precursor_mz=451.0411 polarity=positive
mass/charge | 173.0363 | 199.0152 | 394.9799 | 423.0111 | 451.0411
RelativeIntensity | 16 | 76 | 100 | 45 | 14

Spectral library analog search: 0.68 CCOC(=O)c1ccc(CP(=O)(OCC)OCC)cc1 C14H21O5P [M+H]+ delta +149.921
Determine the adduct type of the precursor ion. [M+H]+
Predicted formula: C19H20BrN2O4P
double_bond_equivalents: 11
Class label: Benzene and substituted derivatives / Anilides
What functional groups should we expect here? amide, nitrile, benzene ring, aryl bromide
Elucidated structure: CCOP(=O)(Cc1ccc(C(=O)Nc2ccc(Br)cc2C#N)cc1)OCC
Name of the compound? Ibrolipim
MS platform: Orbitrap ID-X
CE: NCE 20%
